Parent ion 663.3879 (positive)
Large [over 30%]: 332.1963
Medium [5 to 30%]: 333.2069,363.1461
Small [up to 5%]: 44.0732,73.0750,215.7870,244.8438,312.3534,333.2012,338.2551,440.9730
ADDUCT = [2M+H]+
NEUTRAL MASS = 331.1896
FORMULA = C18H25N3O3
PRECURSOR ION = C36H51N6O6+
FRAGMENTS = 332.1963 C18H26N3O3+
RDBE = 8
SMILES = COc1ccc(C2(CNC(=O)NC3CC(=O)N(C)C3)CCC2)cc1
NAME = 3-{[1-(4-methoxyphenyl)cyclobutyl]methyl}-1-[(3S)-1-methyl-5-oxopyrrolidin-3-yl]urea
INSTRUMENT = Bruker timsTOF Pro 2
COLLISION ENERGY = 20 eV
CCS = 243.1
